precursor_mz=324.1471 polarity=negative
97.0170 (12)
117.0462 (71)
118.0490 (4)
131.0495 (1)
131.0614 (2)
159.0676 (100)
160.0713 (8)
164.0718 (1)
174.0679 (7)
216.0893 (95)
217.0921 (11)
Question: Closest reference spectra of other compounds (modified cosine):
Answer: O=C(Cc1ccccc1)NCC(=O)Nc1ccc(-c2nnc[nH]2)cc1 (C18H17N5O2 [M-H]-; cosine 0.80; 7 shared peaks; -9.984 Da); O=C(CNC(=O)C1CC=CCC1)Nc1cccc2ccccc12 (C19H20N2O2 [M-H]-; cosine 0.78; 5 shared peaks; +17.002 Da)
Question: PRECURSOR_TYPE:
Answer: [M-H]-
Question: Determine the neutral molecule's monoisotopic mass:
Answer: 325.1539
Question: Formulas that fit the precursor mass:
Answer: C14H28FNO2S2 (-0.5 ppm), C17H19N5O2 (+1.5 ppm), C17H27NOS2 (+3.0 ppm), C14H25F2NO3S (+6.3 ppm), C15H18F3N5 (+9.1 ppm); 31 CHNOPSFCl formulas within 10 ppm
Question: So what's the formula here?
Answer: C17H19N5O2
Question: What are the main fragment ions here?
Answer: 216.0893 C10H10N5O-; 159.0676 C8H7N4-; 117.0462 C7H5N2-
Question: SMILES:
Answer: O=C(CC1C=CCC1)NCC(=O)Nc1ccc(-n2cncn2)cc1
Question: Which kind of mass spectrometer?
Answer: Bruker timsTOF Pro 2
Question: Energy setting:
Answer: 40 eV
Question: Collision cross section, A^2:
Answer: 188.3
